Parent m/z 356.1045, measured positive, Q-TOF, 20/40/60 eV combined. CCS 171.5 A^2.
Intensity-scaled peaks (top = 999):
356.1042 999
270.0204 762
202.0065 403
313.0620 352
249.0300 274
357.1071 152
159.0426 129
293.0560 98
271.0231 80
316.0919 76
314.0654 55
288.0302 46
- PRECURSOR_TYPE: [M+H]+
- Neutral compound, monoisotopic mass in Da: 355.0966
- Molecular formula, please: C16H16F3N3OS
- What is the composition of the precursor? C16H17F3N3OS+
- Rings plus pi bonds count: 9
- Give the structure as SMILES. O=C(c1csc(Cc2cccc(C(F)(F)F)c2)n1)N1CCNCC1
